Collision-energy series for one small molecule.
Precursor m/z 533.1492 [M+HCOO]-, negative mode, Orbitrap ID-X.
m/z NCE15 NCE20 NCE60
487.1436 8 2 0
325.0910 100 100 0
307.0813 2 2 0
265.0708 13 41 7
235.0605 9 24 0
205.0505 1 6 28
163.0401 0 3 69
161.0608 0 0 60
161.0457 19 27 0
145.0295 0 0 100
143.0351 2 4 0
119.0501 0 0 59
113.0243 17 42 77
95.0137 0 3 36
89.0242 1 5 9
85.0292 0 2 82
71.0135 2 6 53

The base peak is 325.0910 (C15H17O8-) when the collision energy is low and 145.0295 (C9H5O2-) when it is high.
What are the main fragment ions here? 325.0910 C15H17O8-, 265.0708 C13H13O6-, 235.0605 C12H11O5-, 205.0505 C11H9O4-, 163.0401 C9H7O3-, 161.0608 C10H9O2-, 161.0457 C6H9O5-, 145.0295 C9H5O2-. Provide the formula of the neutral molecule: C21H28O13. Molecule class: Hydroxycinnamic acids and derivatives. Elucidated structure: O=C(C=Cc1ccc(O)cc1)OCC1OC(O)C(OC2OC(CO)C(O)C(O)C2O)C(O)C1O.
